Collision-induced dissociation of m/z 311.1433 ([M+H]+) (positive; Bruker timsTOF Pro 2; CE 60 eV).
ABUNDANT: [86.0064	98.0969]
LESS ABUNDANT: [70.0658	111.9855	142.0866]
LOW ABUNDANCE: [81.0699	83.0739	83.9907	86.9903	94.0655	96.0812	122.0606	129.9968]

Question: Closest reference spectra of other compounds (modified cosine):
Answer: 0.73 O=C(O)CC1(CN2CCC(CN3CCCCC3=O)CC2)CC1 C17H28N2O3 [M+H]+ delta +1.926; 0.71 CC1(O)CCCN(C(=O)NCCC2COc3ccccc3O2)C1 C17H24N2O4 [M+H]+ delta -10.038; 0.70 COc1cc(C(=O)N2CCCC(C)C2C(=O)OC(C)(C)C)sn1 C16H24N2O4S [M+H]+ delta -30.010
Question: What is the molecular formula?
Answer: C15H22N2O3S
Question: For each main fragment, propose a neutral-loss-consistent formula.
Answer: 142.0866 C7H12NO2+; 122.0606 C7H8NO+; 111.9855 C4H2NOS+; 98.0969 C6H12N+; 86.0064 C3H4NS+; 83.9907 C3H2NS+; 83.0739 C5H9N+; 81.0699 C6H9+
Question: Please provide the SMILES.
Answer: CC1CCCN(C(=O)c2cncs2)C1C(=O)OC(C)(C)C
